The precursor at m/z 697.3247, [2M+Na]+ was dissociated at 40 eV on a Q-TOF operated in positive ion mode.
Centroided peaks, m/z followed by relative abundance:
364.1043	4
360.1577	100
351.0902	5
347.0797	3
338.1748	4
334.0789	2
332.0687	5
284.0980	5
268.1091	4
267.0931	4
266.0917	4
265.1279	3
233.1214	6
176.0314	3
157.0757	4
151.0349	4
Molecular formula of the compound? C21H23NO3
Assigned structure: C1c2ccccc2C(c2ccccc2)CN1C(=O)CC(C)CC(=O)O
